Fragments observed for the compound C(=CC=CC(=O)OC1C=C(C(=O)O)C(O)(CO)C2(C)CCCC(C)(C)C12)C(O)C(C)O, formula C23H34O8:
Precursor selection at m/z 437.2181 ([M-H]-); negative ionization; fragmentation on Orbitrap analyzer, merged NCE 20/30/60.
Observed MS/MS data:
strong (>30%): 171.0660 265.1432 83.0499 203.1432
medium (5-30%): 437.2164 221.1539 147.0812 207.1384 205.1226 201.1277 188.1200 203.1072 65.0393
weak (<5%): 81.0342 247.1328 127.0398 220.1094 187.1123
